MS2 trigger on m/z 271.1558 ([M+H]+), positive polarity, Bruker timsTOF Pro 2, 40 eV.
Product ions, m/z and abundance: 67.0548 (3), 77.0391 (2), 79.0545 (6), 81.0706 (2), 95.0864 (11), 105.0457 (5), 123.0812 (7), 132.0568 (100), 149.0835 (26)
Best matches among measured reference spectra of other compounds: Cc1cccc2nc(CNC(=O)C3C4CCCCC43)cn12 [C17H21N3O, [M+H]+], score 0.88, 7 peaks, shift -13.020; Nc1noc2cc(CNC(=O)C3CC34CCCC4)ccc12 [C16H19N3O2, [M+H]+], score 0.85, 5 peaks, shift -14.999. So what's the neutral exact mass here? 270.1481. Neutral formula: C15H18N4O. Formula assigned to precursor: C15H19N4O+. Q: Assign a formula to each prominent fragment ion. 149.0835 C7H9N4+, 132.0568 C7H6N3+, 123.0812 C8H11O+, 95.0864 C7H11+, 79.0545 C6H7+, 67.0548 C5H7+. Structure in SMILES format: O=C(NCc1nc2cccnc2[nH]1)C1CC12CCCC2.
